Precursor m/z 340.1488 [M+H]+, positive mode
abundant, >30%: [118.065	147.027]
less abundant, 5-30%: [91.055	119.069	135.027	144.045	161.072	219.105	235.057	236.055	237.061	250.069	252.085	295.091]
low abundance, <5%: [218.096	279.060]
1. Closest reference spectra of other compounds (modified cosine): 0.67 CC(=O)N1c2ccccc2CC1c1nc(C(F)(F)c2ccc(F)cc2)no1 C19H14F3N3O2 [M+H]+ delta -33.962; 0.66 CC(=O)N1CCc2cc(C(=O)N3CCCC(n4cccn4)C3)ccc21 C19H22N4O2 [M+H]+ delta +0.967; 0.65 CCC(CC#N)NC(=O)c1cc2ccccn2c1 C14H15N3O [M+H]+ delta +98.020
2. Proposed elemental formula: C19H21N3OS
3. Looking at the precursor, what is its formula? C19H22N3OS+
4. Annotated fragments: 295.091 C17H15N2OS+; 252.085 C16H14NS+; 147.027 C9H7S+; 135.027 C8H7S+; 118.065 C8H8N+
5. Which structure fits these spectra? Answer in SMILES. CN(C)Cc1ccc(C(N)=O)cc1NCc1csc2ccccc12
6. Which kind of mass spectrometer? Bruker timsTOF Pro 2
7. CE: 40 eV
8. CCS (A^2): 175.4
